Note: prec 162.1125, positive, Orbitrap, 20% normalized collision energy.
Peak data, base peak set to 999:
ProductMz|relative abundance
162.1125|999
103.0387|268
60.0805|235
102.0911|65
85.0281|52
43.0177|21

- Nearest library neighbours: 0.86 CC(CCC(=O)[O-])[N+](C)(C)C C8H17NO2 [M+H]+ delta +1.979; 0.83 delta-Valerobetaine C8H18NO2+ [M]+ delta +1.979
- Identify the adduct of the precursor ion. [M]+
- What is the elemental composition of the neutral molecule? C7H16NO3+
- Identify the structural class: Organonitrogen compounds / Quaternary ammonium salts
- Biosynthetic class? Fatty acids > Fatty esters > Fatty acyl carnitines
- Annotation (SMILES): C[N+](C)(C)CC(O)CC(=O)O
- What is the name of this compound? L-carnitine
- Isolated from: Homo sapiens, Caenorhabditis elegans
